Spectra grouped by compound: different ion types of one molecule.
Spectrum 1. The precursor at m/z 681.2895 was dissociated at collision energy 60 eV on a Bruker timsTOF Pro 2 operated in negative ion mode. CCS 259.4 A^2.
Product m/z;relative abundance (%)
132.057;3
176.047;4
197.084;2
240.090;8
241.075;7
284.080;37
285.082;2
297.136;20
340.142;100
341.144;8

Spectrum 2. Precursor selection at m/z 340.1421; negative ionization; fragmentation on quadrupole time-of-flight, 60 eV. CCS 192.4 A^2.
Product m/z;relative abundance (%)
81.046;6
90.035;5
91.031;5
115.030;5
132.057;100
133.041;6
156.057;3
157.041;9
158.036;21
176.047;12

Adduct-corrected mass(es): 341.1484 from 681.2895 as [2M-H]-; 341.1494 from 340.1421 as [M-H]-.
FORMULA: C17H19N5O3
FRAGMENTS: from the [M-H]- precursor, 176.047 C8H6N3O2-; 158.036 C8H4N3O-; 133.041 C7H5N2O-; 132.057 C7H6N3-; 81.046 C4H5N2-
SMILES: Cc1cc(C(=O)Nc2cccc(-c3noc(=O)[nH]3)c2)nn1C(C)(C)C
NAME: 1-tert-butyl-5-methyl-N-[3-(5-oxo-4,5-dihydro-1,2,4-oxadiazol-3-yl)phenyl]-1H-pyrazole-3-carboxamide
